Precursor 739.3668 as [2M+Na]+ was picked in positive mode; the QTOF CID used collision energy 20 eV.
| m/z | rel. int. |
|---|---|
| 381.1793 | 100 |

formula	C20H26N2O4
fragments	381.1793 C20H26N2NaO4+
